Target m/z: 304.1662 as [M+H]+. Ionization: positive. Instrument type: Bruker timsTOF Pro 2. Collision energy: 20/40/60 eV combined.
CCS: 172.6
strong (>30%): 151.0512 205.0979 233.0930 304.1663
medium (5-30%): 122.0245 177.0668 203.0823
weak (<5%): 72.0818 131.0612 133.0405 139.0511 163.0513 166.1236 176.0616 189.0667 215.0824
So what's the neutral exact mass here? 303.1583. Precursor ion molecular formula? C16H22N3O3+. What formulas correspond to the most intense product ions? 233.0930 C12H13N2O3+; 205.0979 C11H13N2O2+; 203.0823 C11H11N2O2+; 177.0668 C9H9N2O2+; 151.0512 C7H7N2O2+. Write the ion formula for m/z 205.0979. C11H13N2O2+. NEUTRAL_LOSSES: C4H9N (pyrrolidine) to 233.0930. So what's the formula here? C16H21N3O3. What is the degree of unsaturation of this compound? 8. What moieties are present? carboxylic acid, amide, aniline nitrogen, pyridine, piperidine, pyrrolidine. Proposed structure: O=C(O)c1ccc(N2CCC(C(=O)N3CCCC3)CC2)nc1.
